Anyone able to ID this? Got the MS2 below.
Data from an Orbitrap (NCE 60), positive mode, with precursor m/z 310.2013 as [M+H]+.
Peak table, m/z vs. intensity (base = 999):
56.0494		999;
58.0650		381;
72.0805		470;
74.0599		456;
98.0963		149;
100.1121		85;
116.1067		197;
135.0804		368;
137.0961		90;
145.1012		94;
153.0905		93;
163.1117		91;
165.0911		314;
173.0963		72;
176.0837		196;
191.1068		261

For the [M+H]+ case the neutral comes to 310.2013 - 1.0073 = 309.1940 Da.
8 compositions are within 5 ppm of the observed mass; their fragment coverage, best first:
C17H27NO4 0.0 ppm, 98%
C11H28N5O3P +3.4 ppm, 78%
C10H27N7O2S -2.2 ppm, 74%
C12H28ClN5O2 +2.8 ppm, 70%
C14H28FNO5 -3.6 ppm, 63%
Taking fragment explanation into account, C17H27NO4 ranks highest (0.0 ppm; RDBE 5).
Main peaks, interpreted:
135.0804 C9H11O+, loss of C8H17NO3
74.0599 C3H8NO+, loss of C14H20O3
72.0805 C4H10N+, loss of C13H18O4
58.0650 C3H8N+, loss of C14H20O4
56.0494 C3H6N+, loss of C14H22O4
Matched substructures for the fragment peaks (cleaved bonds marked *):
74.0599 *CC(O)CN*
72.0805 *CNC(C)C
58.0650 *NC(C)C
56.0494 *NC(C)C
Any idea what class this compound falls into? Benzenoids / Phenol esters
The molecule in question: Metipranolol (C17H27NO4), SMILES CC(=O)Oc1c(C)cc(OCC(O)CNC(C)C)c(C)c1C.
